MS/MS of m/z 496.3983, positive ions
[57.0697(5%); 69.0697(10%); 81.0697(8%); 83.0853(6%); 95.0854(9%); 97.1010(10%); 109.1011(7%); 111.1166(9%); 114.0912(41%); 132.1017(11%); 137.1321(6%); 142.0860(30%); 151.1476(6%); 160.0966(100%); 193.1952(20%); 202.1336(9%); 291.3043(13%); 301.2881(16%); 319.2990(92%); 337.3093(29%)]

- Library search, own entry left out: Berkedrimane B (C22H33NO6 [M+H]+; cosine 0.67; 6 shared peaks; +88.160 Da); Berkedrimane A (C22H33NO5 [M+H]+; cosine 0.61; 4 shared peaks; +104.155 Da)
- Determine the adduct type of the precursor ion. [M+H]+
- Which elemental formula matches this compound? C29H53NO5
- Which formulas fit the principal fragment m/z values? 319.2990 C22H39O+; 160.0966 C7H14NO3+; 114.0912 C6H12NO+
- Compound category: Organic acids and derivatives > Carboxylic acids and derivatives > Amino acids, peptides, and analogues
- What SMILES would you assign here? CCCCCCCCCCCC(CC1OC(=O)C1CCCCCC)OC(=O)C(CC(C)C)NC=O
- State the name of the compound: orlistat
- Instrument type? Orbitrap ID-X
- Energy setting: NCE 15%
